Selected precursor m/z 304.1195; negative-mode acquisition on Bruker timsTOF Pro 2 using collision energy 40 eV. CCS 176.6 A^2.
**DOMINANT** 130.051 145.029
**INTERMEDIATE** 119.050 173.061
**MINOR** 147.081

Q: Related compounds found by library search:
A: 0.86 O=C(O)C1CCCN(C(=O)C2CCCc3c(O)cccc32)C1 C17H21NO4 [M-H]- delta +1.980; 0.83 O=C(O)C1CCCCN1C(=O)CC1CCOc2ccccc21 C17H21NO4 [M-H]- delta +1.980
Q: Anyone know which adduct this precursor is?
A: [M-H]-
Q: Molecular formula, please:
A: C16H19NO5
Q: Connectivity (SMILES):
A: O=C(O)C1COCCN1C(=O)Cc1ccc2c(c1)CCCO2
